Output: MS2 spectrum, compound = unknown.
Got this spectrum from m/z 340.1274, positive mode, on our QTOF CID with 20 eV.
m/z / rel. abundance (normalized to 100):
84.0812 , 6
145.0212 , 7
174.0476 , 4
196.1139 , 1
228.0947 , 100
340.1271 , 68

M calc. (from [M+H]+): 340.1274 - 1.0073 = 339.1201 Da
Elemental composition C16H16F3N3O2 (+2.0 ppm, RDBE 9), picked from 64 formulas within 10 ppm.
Diagnostic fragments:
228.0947 C10H12F2N3O+, loss of C6H5FO
174.0476 C6H6F2N3O+, loss of C10H11FO
145.0212 C5H3F2N2O+, loss of C11H14FNO
84.0812 C5H10N+, loss of C11H7F3N2O2
We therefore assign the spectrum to C(F)(F)c1cc(C(=O)N2CCCC2COc2ccc(F)cc2)n[nH]1, a compound of formula C16H16F3N3O2.
